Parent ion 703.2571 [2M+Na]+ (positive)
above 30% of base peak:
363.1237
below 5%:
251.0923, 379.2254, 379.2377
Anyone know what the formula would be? C18H17FN4O2
MS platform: Bruker timsTOF Pro 2
Collision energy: 60 eV
CCS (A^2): 269.0
